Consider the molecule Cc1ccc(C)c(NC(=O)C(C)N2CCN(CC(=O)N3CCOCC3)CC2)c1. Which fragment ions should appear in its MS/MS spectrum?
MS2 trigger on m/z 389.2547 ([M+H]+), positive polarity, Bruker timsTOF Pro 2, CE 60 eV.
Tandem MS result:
+ (<5%) at m/z 240.1713 [C12H22N3O2+], 171.1133 [C8H15N2O2+], 148.1131 [C10H14N+], 134.0974 [C9H12N+], 70.0667 [C4H8N+].
++ (5-30%) at m/z 111.0922 [C6H11N2+], 110.0847 [C6H10N2+], 100.0764 [C5H10NO+], 96.0819 [C6H10N+], 84.0819 [C5H10N+], 83.0615 [C4H7N2+], 82.0664 [C5H8N+].
+++ (>30%) at m/z 125.1084 [C7H13N2+], 112.1006 [C6H12N2+], 98.0851 [C5H10N2+], 97.0770 [C5H9N2+].
